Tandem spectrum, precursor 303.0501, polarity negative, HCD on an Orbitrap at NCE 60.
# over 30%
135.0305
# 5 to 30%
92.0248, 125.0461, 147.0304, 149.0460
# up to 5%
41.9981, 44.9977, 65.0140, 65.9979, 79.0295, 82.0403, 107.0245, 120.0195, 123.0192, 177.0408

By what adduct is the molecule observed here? [M+Cl]-. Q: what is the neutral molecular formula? C10H12N4O5. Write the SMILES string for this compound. OCC1OC(n2ncc3c(O)ncnc32)C(O)C1O.
